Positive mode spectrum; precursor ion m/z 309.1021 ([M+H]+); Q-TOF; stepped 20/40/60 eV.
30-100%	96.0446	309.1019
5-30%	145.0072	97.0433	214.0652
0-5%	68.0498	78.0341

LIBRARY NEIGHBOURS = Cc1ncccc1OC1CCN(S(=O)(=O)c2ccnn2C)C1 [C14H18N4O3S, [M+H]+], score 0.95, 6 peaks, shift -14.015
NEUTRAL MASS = 308.0943
FORMULA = C13H16N4O3S
FRAGMENTS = 214.0652 C8H12N3O2S+, 145.0072 C4H5N2O2S+, 96.0446 C5H6NO+, 68.0498 C4H6N+
SMILES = Cn1nccc1S(=O)(=O)N1CCC(Oc2cccnc2)C1
